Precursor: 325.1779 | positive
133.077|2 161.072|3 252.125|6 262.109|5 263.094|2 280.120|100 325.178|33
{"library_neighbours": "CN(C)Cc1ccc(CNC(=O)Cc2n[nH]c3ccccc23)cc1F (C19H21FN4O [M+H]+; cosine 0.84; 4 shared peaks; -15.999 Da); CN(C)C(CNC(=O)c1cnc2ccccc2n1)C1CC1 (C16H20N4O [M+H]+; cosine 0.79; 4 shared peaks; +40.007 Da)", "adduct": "[M+H]+", "candidate_formulas": "C15H29ClO5 (+0.8 ppm), C17H20N6O (+2.4 ppm), C13H25FN2O6 (+3.0 ppm); 35 CHNOPSFCl formulas within 10 ppm", "formula": "C17H20N6O", "fragments": "280.120 C15H14N5O+, 262.109 C15H12N5+, 252.125 C14H14N5+", "smiles": "[nH]1cc(C(=O)N(C)C)c(C2CCCN(c3cccnc3C#N)C2)n1", "name": "3-[1-(2-cyanopyridin-3-yl)piperidin-3-yl]-N,N-dimethyl-1H-pyrazole-4-carboxamide", "instrument": "Bruker timsTOF Pro 2", "collision_energy": "20 eV", "ccs": "174.2"}
